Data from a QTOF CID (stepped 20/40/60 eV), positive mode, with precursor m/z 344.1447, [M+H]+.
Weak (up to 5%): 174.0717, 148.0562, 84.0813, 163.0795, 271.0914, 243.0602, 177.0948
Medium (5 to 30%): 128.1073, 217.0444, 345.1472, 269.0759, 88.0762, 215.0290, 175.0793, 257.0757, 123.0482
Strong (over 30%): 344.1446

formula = C15H22FN3O3S
fragments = 269.0759 C12H14FN2O2S+, 257.0757 C11H14FN2O2S+, 217.0444 C8H10FN2O2S+, 215.0290 C8H8FN2O2S+, 174.0717 C11H9FN+, 148.0562 C9H7FN+, 128.1073 C7H14NO+, 88.0762 C4H10NO+
neutral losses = C4H9NO (morpholine) to 257.0757
diagnostic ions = 84.0813 = tetrahydropyridinium (piperidine type)
smiles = CNS(=O)(=O)c1ccc(N2CCC3OCCN(C)C3C2)c(F)c1
